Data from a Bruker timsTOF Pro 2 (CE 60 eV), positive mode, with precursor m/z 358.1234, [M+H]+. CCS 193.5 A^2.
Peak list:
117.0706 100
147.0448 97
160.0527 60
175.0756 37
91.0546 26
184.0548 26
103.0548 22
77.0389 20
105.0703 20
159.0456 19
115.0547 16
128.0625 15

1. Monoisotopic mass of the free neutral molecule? 357.1147
2. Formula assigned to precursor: C18H20N3O3S+
3. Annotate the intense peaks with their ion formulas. 175.0756 C11H11O2+; 147.0448 C9H7O2+; 117.0706 C9H9+
4. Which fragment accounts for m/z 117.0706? C9H9+
5. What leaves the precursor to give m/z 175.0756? C7H9N3OS
6. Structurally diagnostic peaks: 91.0546 = benzyl/tropylium; 77.0389 = phenyl
7. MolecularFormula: C18H19N3O3S
8. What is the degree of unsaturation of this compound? 11
9. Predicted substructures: amide; benzene ring
10. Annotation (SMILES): CCc1ccc2oc(C(=O)Nc3nnc(CC(C)C)s3)cc(=O)c2c1
11. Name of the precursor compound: 6-ethyl-N-[5-(2-methylpropyl)-1,3,4-thiadiazol-2-yl]-4-oxo-4H-chromene-2-carboxamide
